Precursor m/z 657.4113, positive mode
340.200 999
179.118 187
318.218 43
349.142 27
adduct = [2M+Na]+
neutral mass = 317.2103
formula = C18H27N3O2
smiles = CC1(C)CCCC1NC(=O)N1CCN(c2cccc(O)c2)CC1
name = N-(2,2-dimethylcyclopentyl)-4-(3-hydroxyphenyl)piperazine-1-carboxamide
instrument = Bruker timsTOF Pro 2
collision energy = 20/40/60 eV combined
ccs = 263.1
